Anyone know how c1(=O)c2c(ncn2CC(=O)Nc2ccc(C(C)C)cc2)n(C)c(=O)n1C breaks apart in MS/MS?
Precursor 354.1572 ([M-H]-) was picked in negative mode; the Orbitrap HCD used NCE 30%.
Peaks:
(136.0513,47)
(179.0572,100) [C7H7N4O2-]
(193.0726,8) [C8H9N4O2-]
(354.1568,10) [C18H20N5O3-]
